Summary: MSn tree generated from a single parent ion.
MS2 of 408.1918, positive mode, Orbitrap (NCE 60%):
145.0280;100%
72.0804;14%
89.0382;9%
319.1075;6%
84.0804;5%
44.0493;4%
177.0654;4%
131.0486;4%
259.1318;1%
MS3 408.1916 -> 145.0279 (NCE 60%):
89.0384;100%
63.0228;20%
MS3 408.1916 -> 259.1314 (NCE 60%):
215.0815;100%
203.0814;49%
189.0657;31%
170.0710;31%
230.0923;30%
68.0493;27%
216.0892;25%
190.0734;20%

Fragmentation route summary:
C23H26N3O4+ -(C14H21N3O2)-> C9H5O2+
C23H26N3O4+ -(C9H9O2)-> C14H17N3O2+
{"adduct": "[M+H]+", "formula": "C23H25N3O4", "smiles": "CCN1CCN(c2ccc(C(=O)OC)cc2NC(=O)c2cc3ccccc3o2)CC1"}
